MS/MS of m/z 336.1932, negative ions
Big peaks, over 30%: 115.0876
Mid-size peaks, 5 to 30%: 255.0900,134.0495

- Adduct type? [M+HCOO]-
- What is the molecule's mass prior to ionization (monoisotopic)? 291.1947
- Which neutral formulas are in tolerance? C16H25N3O2 (+1.1 ppm), C9H25N9S (-1.3 ppm), C13H26FN3O3 (-2.8 ppm), C14H30NO3P (-4.6 ppm), C15H30ClNO2 (-5.2 ppm); 8 CHNOPSFCl formulas within 10 ppm
- Candidate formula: C16H25N3O2
- Major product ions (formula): 115.0876 C5H11N2O-
- Elucidated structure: CCCNC(=O)CNC(=O)NCC(C)c1cccc(C)c1
- Name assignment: 2-({[2-(3-methylphenyl)propyl]carbamoyl}amino)-N-propylacetamide
- Instrument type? Bruker timsTOF Pro 2
- Energy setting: 40 eV
- CCS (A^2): 187.4
